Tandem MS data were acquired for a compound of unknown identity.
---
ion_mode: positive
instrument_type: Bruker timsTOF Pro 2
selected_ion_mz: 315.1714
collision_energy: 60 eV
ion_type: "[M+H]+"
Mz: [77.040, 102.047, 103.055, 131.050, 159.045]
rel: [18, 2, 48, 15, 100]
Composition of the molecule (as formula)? C18H22N2O3. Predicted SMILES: Cc1oc2ccccc2c1C(=O)N1CCC(N2CCOCC2)C1.
